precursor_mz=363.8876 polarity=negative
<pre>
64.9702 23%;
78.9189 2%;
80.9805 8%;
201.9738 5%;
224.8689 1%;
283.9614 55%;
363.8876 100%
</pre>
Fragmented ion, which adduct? [M-H]-. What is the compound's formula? C11H9BrClNO2S2. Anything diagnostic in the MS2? 78.9189 = bromide. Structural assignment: O=S(=O)(NCc1ccc(Cl)cc1)c1ccc(Br)s1. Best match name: 5-bromo-N-(4-chlorobenzyl)-2-thiophenesulfonamide. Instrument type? Orbitrap ID-X. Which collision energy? NCE 20%.
